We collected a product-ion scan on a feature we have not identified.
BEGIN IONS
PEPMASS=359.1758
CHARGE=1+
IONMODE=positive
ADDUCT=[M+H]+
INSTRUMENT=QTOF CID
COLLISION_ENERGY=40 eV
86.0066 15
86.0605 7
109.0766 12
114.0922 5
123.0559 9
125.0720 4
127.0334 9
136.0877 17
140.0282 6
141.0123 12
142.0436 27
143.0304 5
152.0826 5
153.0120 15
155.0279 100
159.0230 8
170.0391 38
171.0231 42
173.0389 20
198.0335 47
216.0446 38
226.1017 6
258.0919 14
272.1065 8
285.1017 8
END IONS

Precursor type [M+H]+; M(neutral) = 359.1758 - 1.0073 = 358.1685 Da.
Mass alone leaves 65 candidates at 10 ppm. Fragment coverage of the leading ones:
C13H20F2N8O2 +2.2 ppm, 86%
C15H26N4O4S +2.9 ppm, 99%
C14H28ClFN2O5 +4.0 ppm, 79%
C13H28FN2O6P +4.5 ppm, 92%
C12H24F2N4O6 +6.0 ppm, 90%
Annotation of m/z 86.0066 as C3H4NS+ requires C15H26N4O4S; C13H28FN2O6P cannot supply it.
The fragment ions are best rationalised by C15H26N4O4S (delta +2.9 ppm, RDBE 5).
Interpretation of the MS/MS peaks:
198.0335 C7H8N3O2S+, loss of C8H19NO2
170.0391 C6H8N3OS+, loss of C9H19NO3
155.0279 C6H7N2OS+, loss of C9H20N2O3
153.0120 C6H5N2OS+, loss of C9H22N2O3
142.0436 C5H8N3S+, loss of C10H19NO4
136.0877 C7H10N3+, loss of C8H17NO4S
86.0066 C3H4NS+, loss of C12H23N3O4
Pretty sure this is N-(butan-2-yl)-2-[3,5-dimethyl-4-(morpholine-4-sulfonyl)-1H-pyrazol-1-yl]acetamide, C15H26N4O4S, SMILES CCC(C)NC(=O)Cn1nc(C)c(S(=O)(=O)N2CCOCC2)c1C.
